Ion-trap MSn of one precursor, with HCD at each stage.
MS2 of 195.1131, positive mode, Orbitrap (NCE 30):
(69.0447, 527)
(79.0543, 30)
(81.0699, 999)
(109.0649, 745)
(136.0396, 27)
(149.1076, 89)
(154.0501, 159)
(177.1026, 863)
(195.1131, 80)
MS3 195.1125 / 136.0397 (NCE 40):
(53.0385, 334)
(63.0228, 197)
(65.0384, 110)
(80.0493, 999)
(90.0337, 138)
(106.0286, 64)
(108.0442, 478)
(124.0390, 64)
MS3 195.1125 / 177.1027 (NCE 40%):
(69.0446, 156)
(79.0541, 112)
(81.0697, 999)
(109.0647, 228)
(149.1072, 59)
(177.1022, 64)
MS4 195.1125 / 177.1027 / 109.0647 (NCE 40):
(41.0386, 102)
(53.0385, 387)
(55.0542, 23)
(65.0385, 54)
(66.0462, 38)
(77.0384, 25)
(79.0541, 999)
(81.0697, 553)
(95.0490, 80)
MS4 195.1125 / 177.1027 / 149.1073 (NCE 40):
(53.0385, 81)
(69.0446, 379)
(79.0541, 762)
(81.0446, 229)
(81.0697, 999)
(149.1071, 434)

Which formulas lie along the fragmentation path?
C10H15N2O2+, minus C3H9N gives C7H6NO2+
C10H15N2O2+, minus H2O gives C10H13N2O+, minus C3H4N2 gives C7H9O+
C10H15N2O2+, minus H2O gives C10H13N2O+, minus CO gives C9H13N2+
1. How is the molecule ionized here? [M+H]+
2. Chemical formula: C10H14N2O2
3. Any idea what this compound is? 2-(1H-pyrazol-1-yl)cyclohexane-1-carboxylic acid
4. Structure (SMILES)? OC(=O)C1CCCCC1n1cccn1
